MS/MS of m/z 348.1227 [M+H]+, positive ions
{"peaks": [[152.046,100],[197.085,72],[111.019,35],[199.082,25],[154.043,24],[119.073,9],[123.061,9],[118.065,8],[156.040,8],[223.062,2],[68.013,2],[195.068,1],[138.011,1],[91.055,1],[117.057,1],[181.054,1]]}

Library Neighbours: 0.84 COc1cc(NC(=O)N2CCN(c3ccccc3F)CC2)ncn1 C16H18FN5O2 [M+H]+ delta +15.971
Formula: C16H18ClN5O2
Precursor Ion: C16H19ClN5O2+
Fragments: 197.085 C10H14ClN2+, 152.046 C6H6N3O2+, 119.073 C8H9N+, 118.065 C8H8N+
Groups: methoxy; aniline nitrogen; urea; benzene ring; piperazine; pyrimidine; aryl chloride
Smiles: COc1cc(NC(=O)N2CCN(c3ccccc3Cl)CC2)ncn1
Instrument: Bruker timsTOF Pro 2
Collision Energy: stepped 20/40/60 eV
Ccs: 184.5
